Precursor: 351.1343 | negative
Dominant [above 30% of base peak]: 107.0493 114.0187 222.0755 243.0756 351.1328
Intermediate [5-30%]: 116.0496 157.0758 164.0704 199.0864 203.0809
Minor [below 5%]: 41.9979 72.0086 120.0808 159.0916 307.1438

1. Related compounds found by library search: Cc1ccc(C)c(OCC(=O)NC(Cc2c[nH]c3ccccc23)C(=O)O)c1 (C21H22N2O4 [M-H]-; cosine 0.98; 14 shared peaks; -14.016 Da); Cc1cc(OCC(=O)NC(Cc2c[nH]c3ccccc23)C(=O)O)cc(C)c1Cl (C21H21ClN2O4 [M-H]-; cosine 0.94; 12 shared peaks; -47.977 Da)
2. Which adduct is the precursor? [M-H]-
3. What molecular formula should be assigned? C20H20N2O4
4. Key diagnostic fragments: 41.9979 = cyanate
5. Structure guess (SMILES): Cc1ccccc1OCC(=O)NC(Cc1c[nH]c2ccccc12)C(=O)O
6. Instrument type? Orbitrap ID-X
7. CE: NCE 20%
